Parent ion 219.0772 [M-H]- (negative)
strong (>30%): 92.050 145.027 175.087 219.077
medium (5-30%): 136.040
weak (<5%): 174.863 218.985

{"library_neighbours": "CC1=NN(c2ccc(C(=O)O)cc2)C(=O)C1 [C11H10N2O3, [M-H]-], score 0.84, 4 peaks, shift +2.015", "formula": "C11H12N2O3", "precursor_ion": "C11H11N2O3-", "neutral_losses": "CO2 (carbon dioxide) to 175.087", "smiles": "O=C(Nc1ccc(C(=O)O)cc1)NC1CC1", "instrument": "Orbitrap ID-X", "collision_energy": "NCE 20"}
